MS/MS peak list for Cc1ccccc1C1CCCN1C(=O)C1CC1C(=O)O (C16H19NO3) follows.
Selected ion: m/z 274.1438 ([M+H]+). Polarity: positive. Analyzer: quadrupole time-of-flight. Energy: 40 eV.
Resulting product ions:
|m/z|intensità %|assegnazione|
|:-:|:-:|:-:|
|70.0652|5|C4H8N+|
|91.0546|18|C7H7+|
|105.0705|76|C8H9+|
|113.0240|14|C5H5O3+|
|115.0548|8|C9H7+|
|117.0705|39|C9H9+|
|124.0396|17|C6H6NO2+|
|128.0625|7|C10H8+|
|129.0697|13|C10H9+|
|130.0785|52|C10H10+|
|143.0857|17|C11H11+|
|145.1017|100|C11H13+|
